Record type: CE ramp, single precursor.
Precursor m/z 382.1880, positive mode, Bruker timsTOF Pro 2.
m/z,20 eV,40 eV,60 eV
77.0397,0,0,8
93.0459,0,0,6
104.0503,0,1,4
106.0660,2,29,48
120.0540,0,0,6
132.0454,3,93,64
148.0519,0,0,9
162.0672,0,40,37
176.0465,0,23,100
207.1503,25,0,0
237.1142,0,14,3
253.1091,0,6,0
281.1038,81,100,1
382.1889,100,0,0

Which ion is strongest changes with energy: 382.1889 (C20H24N5O3+) at the low end, 176.0465 (C8H6N3O2+) at the high end.
Ionization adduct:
[M+H]+
Based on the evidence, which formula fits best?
C20H23N5O3
Translate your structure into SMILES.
Cn1ncc2c(O)c(C(=O)Nc3ccccc3CN3CCC(O)CC3)cnc21
